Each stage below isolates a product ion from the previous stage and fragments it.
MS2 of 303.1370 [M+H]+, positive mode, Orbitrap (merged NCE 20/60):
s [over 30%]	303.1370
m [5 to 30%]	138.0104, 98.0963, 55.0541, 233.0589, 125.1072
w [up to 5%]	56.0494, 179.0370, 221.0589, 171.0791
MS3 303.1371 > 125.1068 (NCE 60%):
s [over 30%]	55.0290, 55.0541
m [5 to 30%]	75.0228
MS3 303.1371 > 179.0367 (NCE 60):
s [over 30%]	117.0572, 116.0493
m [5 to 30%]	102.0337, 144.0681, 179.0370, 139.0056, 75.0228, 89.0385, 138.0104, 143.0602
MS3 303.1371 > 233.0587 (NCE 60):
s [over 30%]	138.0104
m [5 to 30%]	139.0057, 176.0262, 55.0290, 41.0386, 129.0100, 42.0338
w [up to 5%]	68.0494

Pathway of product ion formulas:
C16H20ClN4+ -(C5H10)-> C11H10ClN4+
1. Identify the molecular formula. C16H19ClN4
2. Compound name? 3-(3-chlorophenyl)-6-methyl-5-(4-methylpiperidin-1-yl)-1,2,4-triazine
3. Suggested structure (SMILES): Cc1nnc(-c2cccc(Cl)c2)nc1N1CCC(C)CC1
